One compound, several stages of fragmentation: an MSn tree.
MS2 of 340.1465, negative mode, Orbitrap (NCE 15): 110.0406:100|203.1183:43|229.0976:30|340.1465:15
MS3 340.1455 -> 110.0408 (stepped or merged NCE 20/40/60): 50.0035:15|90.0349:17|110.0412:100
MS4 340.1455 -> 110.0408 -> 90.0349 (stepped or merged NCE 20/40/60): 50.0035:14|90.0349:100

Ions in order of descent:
C19H19FN3O2- -(C13H14N2O2)-> C6H5FN- -(FH)-> C6H4N-
Q: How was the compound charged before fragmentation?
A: [M-H]-
Q: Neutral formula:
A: C19H20FN3O2
Q: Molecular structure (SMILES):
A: c1ccc(F)c(NC(=O)Nc2ccc3c(c2)CN(C(=O)CC)CC3)c1
